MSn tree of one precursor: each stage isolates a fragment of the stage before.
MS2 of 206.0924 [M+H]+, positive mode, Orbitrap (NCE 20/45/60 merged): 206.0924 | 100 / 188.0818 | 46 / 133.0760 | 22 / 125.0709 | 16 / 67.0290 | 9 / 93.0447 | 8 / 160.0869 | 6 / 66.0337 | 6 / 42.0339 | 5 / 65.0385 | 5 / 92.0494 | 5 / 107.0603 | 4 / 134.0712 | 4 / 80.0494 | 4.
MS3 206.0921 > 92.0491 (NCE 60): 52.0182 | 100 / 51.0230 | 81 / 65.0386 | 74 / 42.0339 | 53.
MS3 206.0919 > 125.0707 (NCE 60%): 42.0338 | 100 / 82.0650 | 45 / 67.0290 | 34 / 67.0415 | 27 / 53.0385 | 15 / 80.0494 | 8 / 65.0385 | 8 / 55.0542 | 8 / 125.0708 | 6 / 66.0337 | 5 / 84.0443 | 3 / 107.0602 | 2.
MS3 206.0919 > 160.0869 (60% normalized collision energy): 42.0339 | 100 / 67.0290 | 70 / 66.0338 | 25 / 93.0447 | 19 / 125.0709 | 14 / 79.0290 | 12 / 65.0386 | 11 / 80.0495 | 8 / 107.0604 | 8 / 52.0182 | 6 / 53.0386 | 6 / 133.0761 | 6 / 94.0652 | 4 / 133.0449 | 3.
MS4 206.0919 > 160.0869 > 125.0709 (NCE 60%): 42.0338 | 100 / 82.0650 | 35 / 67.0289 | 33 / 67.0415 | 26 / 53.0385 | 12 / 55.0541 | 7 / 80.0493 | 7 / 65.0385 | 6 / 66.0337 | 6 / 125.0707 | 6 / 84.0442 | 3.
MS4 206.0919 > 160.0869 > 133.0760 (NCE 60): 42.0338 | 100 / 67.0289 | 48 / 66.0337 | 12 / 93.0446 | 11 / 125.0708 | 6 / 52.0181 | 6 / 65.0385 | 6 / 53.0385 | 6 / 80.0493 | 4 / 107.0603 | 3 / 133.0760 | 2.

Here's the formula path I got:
C10H12N3O2+ -(CH2O2)-> C9H10N3+ -(CHN)-> C8H9N2+
1. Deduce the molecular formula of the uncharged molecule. C10H11N3O2
2. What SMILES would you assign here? Cc1cc(C)n2nc(C)c(C(=O)O)c2n1
